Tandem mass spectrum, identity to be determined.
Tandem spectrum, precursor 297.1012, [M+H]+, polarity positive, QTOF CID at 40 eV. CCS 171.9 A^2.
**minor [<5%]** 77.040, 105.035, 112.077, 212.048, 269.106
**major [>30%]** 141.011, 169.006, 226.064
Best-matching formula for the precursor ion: C14H18ClN2O3+. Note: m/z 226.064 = C11H13ClNO2+. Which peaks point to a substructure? 105.035 = benzoyl. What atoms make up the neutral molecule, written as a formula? C14H17ClN2O3. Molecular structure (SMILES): CC1(C)C(=O)NCCN1Cc1ccc(C(=O)O)c(Cl)c1.
